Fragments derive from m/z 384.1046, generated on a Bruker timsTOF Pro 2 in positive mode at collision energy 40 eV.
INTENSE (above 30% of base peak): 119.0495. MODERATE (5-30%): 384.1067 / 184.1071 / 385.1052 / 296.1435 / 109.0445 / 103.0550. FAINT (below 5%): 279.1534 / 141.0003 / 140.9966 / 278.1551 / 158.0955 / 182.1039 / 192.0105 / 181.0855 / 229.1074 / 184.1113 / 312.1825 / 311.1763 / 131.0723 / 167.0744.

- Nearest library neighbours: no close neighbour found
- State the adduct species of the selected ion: [M+Na]+
- Molecular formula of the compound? C19H20FNO3S
- Which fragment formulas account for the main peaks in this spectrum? 296.1435 C19H19FNO+, 119.0495 C8H7O+, 109.0445 C7H6F+
- Predicted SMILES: Cc1ccc(C(=O)N(Cc2ccccc2F)C2CCS(=O)(=O)C2)cc1
